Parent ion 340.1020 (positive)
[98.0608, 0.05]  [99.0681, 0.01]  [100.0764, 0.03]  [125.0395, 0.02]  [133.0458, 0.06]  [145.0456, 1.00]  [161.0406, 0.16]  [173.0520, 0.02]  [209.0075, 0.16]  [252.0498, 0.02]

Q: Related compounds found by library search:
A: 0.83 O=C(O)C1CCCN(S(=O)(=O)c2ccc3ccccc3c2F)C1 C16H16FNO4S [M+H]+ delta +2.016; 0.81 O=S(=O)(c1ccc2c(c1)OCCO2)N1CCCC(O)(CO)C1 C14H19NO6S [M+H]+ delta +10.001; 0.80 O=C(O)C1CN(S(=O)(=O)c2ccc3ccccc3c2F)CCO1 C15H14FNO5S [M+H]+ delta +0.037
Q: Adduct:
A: [M+H]+
Q: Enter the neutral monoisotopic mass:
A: 339.0941
Q: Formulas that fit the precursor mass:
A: C16H18FNO4S (+2.0 ppm), C16H13N5O4 (-6.0 ppm), C16H19ClFN3S (-7.4 ppm), C14H24Cl2NO2P (+7.5 ppm); 75 CHNOPSFCl formulas within 10 ppm
Q: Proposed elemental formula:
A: C16H18FNO4S
Q: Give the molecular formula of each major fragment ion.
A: 209.0075 C10H6FO2S+; 145.0456 C10H6F+; 98.0608 C5H8NO+
Q: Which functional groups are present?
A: methoxy, sulfonamide, benzene ring, morpholine, aryl fluoride
Q: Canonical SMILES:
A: COCC1CN(S(=O)(=O)c2ccc3ccccc3c2F)CCO1
Q: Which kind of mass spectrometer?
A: Bruker timsTOF Pro 2
Q: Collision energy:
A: 40 eV
Q: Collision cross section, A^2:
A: 167.9
